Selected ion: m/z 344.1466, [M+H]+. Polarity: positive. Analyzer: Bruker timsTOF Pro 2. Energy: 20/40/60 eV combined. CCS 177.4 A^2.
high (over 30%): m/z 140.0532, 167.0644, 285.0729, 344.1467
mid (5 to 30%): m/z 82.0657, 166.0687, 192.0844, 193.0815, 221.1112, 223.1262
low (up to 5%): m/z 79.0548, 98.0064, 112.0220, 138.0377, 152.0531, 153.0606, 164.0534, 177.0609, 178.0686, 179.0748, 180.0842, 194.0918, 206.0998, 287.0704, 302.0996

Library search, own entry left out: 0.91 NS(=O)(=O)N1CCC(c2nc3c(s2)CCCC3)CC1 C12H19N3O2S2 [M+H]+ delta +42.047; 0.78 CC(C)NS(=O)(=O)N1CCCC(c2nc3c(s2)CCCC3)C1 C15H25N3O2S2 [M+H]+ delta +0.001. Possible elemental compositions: C15H25N3O2S2 (+1.5 ppm), C15H17F4N5 (-7.8 ppm), C11H21N9S2 (+9.3 ppm); 55 CHNOPSFCl formulas within 10 ppm. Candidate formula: C15H25N3O2S2. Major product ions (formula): 285.0729 C12H17N2O2S2+, 167.0644 C8H11N2S+, 140.0532 C7H10NS+. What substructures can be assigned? sulfonamide; piperidine; thiazole. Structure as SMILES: CC(C)NS(=O)(=O)N1CCC(c2nc3c(s2)CCCC3)CC1.
